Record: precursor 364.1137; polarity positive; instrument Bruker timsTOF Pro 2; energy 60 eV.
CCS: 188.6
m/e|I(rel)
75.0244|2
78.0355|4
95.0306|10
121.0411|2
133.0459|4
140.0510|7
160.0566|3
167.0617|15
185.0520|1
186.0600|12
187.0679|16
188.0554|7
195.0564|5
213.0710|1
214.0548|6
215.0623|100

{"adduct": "[M+H]+", "candidate_formulas": "C11H26ClN3O4S2 (+3.0 ppm), C17H18FN3O3S (+3.1 ppm), C9H17ClF3N7O3 (+8.5 ppm); 104 CHNOPSFCl formulas within 10 ppm", "formula": "C17H18FN3O3S", "rdbe": "10", "smiles": "O=C(NCC1CCS(=O)(=O)C1)c1cccnc1Nc1cccc(F)c1"}
